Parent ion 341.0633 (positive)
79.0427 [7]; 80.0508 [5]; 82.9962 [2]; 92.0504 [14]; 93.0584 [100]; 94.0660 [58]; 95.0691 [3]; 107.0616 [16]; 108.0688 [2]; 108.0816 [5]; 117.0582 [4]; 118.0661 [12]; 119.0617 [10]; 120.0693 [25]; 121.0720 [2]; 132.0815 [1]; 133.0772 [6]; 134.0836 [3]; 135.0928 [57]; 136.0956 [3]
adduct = [M+H]+
formula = C14H16N2O4S2
smiles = CC(C)N(Cc1cccnc1)S(=O)(=O)c1csc(C(=O)O)c1
instrument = Bruker timsTOF Pro 2
collision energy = 60 eV
ccs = 176.9
